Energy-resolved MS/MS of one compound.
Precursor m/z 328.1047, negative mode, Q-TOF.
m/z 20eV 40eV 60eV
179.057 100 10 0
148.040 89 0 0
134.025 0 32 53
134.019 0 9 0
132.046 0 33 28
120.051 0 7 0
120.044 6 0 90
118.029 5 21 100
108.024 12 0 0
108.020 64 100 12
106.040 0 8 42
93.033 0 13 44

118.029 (C7H4NO-) becomes the base peak at high energy, while 179.057 (C7H7N4O2-) holds that role at low energy.
Q: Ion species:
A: [M-H]-
Q: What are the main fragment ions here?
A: 179.057 C7H7N4O2-, 148.040 C8H6NO2-, 134.025 C7H4NO2-, 132.046 C8H6NO-, 120.044 C7H6NO-, 118.029 C7H4NO-, 108.020 C4H2N3O-, 106.040 C5H4N3-
Q: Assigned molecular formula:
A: C15H15N5O4
Q: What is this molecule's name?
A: 3-{3-[2-(2-oxo-2,3-dihydro-1,3-benzoxazol-3-yl)acetamido]-1H-pyrazol-1-yl}propanamide
Q: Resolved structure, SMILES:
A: NC(=O)CCn1ccc(NC(=O)Cn2c(=O)oc3ccccc32)n1
